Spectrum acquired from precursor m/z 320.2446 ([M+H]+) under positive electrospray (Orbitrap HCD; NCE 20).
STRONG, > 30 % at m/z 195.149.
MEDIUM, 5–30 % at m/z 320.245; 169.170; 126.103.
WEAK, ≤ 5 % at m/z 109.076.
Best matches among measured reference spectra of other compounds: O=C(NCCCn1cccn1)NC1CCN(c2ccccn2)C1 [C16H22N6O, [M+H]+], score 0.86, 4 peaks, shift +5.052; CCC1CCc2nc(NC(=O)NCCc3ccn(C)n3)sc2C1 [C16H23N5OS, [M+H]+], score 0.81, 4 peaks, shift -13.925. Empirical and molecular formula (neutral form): C17H29N5O. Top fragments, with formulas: 195.149 C11H19N2O+, 169.170 C10H21N2+, 126.103 C6H12N3+. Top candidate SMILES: c1(CC)cc(CNC(=O)NC2CCN(C3CCCC3)CC2)[nH]n1.
